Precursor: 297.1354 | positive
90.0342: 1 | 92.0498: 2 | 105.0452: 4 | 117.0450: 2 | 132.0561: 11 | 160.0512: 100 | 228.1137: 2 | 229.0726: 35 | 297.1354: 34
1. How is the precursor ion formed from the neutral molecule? [M+H]+
2. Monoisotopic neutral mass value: 296.1273
3. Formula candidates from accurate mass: C16H16N4O2 (+2.7 ppm), C16H24OS2 (+4.3 ppm), C11H22FN2O4P (-6.7 ppm), C12H22ClFN2O3 (-7.3 ppm); 29 CHNOPSFCl formulas within 10 ppm
4. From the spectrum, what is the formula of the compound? C16H16N4O2
5. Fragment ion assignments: 229.0726 C11H9N4O2+, 160.0512 C8H6N3O+, 132.0561 C7H6N3+
6. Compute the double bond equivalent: 11
7. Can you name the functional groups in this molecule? amide; benzene ring; imidazole
8. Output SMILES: O=C(Nc1nc2ccccc2n1C1CCCC1)c1ccon1
9. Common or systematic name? N-(1-cyclopentyl-1H-1,3-benzodiazol-2-yl)-1,2-oxazole-3-carboxamide
10. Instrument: Bruker timsTOF Pro 2
11. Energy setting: stepped 20/40/60 eV
12. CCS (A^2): 166.0
